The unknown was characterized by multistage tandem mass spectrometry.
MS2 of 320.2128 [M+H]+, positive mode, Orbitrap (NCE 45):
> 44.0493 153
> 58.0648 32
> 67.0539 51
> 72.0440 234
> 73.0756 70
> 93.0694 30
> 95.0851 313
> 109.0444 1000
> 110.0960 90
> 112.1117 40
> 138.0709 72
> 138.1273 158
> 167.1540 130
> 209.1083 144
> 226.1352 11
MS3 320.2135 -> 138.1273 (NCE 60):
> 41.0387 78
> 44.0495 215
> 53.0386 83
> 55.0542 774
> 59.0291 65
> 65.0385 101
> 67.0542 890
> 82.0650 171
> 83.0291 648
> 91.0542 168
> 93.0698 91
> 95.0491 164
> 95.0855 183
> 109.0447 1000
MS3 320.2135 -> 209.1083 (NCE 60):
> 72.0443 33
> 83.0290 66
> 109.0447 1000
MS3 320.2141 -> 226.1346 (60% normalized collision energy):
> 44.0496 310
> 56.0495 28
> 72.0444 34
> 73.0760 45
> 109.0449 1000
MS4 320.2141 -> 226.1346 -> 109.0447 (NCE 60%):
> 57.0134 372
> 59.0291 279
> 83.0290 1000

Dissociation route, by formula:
C18H27FN3O+ -(C9H11FN2O)-> C9H16N+
C18H27FN3O+ -(C7H13N)-> C11H14FN2O+
C18H27FN3O+ -(C7H10)-> C11H17FN3O+ -(C4H11N3O)-> C7H6F+
So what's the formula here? C18H26FN3O. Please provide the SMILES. O=C(CN1CCNCC12CCCCC2)NCc1ccc(F)cc1.
